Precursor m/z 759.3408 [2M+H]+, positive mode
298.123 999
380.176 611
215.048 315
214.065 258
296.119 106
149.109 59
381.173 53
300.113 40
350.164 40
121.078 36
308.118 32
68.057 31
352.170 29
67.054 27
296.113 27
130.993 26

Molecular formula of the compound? C17H25N5O3S. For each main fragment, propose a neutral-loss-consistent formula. 350.164 C16H24N5O2S+, 214.065 C8H12N3O2S+, 149.109 C9H13N2+. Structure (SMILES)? n1(C)cc(C2CCCCN2S(=O)(=O)c2cnn(C3CCOCC3)c2)cn1. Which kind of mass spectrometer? Bruker timsTOF Pro 2. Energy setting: 60 eV. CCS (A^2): 284.3.
